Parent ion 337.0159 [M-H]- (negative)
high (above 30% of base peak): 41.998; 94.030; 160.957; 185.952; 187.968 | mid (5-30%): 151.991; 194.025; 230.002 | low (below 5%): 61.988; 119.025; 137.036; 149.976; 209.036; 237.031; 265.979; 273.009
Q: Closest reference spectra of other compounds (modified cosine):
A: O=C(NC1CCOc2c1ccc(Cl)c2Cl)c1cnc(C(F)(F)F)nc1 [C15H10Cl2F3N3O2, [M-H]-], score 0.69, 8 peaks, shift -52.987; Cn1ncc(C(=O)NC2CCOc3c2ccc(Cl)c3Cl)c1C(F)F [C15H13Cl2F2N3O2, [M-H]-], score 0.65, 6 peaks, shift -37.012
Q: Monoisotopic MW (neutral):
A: 338.0225
Q: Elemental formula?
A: C15H12Cl2N2O3
Q: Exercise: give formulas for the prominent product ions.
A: 187.968 C7H4Cl2NO-, 185.952 C7H2Cl2NO-, 160.957 C6H3Cl2O-, 94.030 C5H4NO-, 41.998 CNO-
Q: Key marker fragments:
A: 41.998 = cyanate
Q: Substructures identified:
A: amide; benzene ring; pyridine; aryl chloride
Q: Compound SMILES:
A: O=C(NC1CCOc2c1ccc(Cl)c2Cl)c1cccc(=O)[nH]1
Q: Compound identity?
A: N-(7,8-dichloro-3,4-dihydro-2H-1-benzopyran-4-yl)-6-oxo-1,6-dihydropyridine-2-carboxamide
Q: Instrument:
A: Orbitrap ID-X
Q: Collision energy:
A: NCE 60
